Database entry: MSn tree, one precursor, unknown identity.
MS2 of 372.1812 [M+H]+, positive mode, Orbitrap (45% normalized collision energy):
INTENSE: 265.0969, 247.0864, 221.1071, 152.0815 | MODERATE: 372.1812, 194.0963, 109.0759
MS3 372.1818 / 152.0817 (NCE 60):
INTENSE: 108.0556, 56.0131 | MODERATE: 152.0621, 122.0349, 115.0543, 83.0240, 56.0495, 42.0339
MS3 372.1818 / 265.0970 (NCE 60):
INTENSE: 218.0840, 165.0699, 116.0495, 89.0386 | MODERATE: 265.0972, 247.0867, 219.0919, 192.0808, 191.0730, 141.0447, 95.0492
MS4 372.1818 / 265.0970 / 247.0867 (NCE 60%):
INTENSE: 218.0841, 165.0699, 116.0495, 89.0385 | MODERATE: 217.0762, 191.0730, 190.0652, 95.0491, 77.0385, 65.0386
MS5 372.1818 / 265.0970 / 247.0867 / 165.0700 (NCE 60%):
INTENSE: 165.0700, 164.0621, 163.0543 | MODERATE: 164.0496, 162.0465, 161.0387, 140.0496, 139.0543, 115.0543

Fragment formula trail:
C22H22N5O+, minus C15H12N2 gives C7H10N3O+
C22H22N5O+, minus C8H11 gives C14H11N5O+, minus H2O gives C14H9N5+
Formula: C22H21N5O
Smiles: CCc1ncn(C)c1NC(=O)c1cc(-c2ccccc2)n(-c2ccccc2)n1
